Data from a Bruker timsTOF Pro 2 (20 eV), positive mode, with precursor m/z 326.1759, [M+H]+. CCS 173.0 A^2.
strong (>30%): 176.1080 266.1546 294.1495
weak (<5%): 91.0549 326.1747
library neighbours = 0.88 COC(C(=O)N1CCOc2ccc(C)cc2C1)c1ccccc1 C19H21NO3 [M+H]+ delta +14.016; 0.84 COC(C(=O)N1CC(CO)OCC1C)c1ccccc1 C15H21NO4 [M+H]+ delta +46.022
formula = C20H23NO3
fragments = 294.1495 C19H20NO2+; 266.1546 C18H20NO+; 176.1080 C11H14NO+
groups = amide; methoxy; benzene ring
smiles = COc1ccc2c(c1)CCN(C(=O)C(OC)c1ccccc1)CC2
